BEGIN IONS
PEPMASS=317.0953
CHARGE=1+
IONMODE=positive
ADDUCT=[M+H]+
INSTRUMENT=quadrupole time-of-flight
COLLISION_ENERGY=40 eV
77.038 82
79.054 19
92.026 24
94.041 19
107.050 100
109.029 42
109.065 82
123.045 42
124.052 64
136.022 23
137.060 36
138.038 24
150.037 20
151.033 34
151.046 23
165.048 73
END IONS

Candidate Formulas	C16H16N2O3S (-0.4 ppm), C14H10F2N6O (-1.2 ppm), C9H16N8OS2 (-2.6 ppm), C14H13FN6S (-8.3 ppm); 66 CHNOPSFCl formulas within 10 ppm
Formula	C16H16N2O3S
Fragments	109.065 C7H9O+, 107.050 C7H7O+, 77.038 C6H5+
Smiles	COc1ccc(OCC(=O)Nc2sc(C)c(C)c2C#N)cc1
Name	N-(3-cyano-4,5-dimethylthiophen-2-yl)-2-(4-methoxyphenoxy)acetamide
